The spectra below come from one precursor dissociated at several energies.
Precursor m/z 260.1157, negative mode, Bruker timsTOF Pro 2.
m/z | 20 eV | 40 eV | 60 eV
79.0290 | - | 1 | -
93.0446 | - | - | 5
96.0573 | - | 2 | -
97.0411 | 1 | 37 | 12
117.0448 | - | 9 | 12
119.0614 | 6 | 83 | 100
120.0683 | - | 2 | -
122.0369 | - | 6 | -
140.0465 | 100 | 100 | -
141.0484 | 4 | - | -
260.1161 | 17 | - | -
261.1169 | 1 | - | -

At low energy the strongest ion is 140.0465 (C5H6N3O2-), but at high energy 119.0614 (C7H7N2-) outgrows it.
- Which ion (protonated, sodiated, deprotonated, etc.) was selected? [M-H]-
- What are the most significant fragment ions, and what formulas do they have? 140.0465 C5H6N3O2-, 119.0614 C7H7N2-, 117.0448 C7H5N2-, 97.0411 C4H5N2O-
- Molecular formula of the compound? C12H15N5O2
- Identify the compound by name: 1-methyl-2-oxo-N-(4,5,6,7-tetrahydro-1H-indazol-7-yl)-2,3-dihydro-1H-imidazole-4-carboxamide
- Write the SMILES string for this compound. Cn1cc(C(=O)NC2CCCc3cn[nH]c32)[nH]c1=O
